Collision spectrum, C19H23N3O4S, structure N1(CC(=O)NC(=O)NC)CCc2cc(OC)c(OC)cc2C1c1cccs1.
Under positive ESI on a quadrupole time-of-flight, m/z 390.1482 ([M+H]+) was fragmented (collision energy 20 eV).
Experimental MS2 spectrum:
Mass;height %;Ion
390.1490;13;C19H24N3O4S+
361.1049;8;
359.1070;100;C18H19N2O4S+
333.1247;4;C17H21N2O3S+
288.1046;2;C16H18NO2S+
275.1028;22;C14H15N2O4+
262.0940;3;
259.0788;21;C15H15O2S+
225.0916;2;
204.1025;2;C12H14NO2+
97.0107;10;C5H5S+
